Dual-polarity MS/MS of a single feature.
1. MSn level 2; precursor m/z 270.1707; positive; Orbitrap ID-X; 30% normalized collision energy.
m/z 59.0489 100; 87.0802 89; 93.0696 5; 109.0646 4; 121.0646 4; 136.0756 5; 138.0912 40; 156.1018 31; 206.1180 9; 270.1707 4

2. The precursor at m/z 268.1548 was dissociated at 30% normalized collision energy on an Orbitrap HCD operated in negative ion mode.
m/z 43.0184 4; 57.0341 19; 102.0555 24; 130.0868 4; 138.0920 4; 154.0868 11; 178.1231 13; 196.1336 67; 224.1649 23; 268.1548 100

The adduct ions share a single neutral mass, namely 269.1634 from 270.1707 as [M+H]+, 269.1621 from 268.1548 as [M-H]-.
FORMULA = C14H23NO4
FRAGMENTS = from the [M-H]- precursor, 224.1649 C13H22NO2-; 196.1336 C11H18NO2-; 178.1231 C11H16NO-; 102.0555 C4H8NO2-; 57.0341 C3H5O-
SMILES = O=C(O)C1CC12CCN(C(=O)C(CC)OCC)CC2
